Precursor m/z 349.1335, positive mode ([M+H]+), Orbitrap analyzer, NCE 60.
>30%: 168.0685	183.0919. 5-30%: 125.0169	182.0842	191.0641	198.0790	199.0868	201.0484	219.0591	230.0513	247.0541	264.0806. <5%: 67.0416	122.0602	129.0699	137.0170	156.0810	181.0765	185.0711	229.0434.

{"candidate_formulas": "C10H19F3N4O6 (+1.6 ppm), C16H20N4O3S (+1.8 ppm), C14H22FN2O5P (+3.4 ppm), C10H22F2N4O5S (-4.8 ppm); 45 CHNOPSFCl formulas within 5 ppm", "formula": "C16H20N4O3S", "smiles": "Cc1cccc(Nc2ccncc2S(=O)(=O)NC(=O)NC(C)C)c1", "name": "Torasemide"}
